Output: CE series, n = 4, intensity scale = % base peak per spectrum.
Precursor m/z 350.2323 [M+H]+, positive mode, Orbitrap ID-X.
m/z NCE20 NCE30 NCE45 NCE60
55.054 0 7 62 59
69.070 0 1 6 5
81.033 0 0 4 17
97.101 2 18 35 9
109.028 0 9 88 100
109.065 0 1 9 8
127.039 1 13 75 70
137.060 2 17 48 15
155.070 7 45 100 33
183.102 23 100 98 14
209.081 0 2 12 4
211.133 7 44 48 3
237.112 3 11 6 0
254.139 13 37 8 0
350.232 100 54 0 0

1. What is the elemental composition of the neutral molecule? C20H31NO4
2. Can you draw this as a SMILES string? N(C(=O)c1cc(OCC)c(OCC)c(OCC)c1)C1CCCCC1C
